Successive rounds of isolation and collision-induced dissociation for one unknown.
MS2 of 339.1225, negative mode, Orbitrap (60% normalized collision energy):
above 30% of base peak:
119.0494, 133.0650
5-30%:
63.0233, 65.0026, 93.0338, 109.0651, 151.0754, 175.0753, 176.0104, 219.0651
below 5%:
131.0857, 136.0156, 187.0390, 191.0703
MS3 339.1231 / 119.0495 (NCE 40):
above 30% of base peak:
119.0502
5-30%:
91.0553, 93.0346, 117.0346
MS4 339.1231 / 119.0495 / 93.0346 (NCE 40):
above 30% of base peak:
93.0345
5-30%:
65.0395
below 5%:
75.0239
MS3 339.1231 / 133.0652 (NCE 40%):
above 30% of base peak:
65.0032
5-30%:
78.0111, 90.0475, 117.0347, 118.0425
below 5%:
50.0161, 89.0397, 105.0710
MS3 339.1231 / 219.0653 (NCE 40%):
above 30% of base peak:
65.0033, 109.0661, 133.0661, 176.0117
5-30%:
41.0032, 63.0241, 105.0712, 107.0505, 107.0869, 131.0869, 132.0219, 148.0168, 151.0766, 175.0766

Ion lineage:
C20H19O5-, minus C12H12O4 gives C8H7O-, minus C2H2 gives C6H5O-
C20H19O5-, minus C11H10O4 gives C9H9O-
C20H19O5-, minus C8H8O gives C12H11O4-
Which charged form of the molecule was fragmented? [M-H]-
Best-fit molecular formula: C20H20O5
Compound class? Flavonoids
Biosynthetic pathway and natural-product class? Shikimates and Phenylpropanoids; Flavonoids; Flavanones
So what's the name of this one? 8-Prenylnaringenin
Annotation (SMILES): CC(C)=CCc1c(O)cc(O)c2c1OC(c1ccc(O)cc1)CC2=O
